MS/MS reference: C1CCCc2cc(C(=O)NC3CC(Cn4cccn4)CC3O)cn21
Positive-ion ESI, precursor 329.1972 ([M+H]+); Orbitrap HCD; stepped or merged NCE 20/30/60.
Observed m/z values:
69.044  170 [C3H5N2+]
79.054  207 [C6H7+]
106.028  89 [C6H4NO+]
122.096  77 [C8H12N+]
147.091  185 [C9H11N2+]
148.075  999 [C9H10NO+]
311.187  275 [C18H23N4O+]
329.197  56 [C18H25N4O2+]
